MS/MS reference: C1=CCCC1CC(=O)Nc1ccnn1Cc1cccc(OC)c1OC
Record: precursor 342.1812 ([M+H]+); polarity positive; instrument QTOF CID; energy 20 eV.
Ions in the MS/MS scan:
MZ <- c(136.053, 151.076, 234.124, 342.181)
rel_int <- c(25.5, 100.0, 7.8, 8.5)
annotation <- c(NA, "C9H11O2+", "C12H16N3O2+", "C19H24N3O3+")
Collision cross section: 184.7
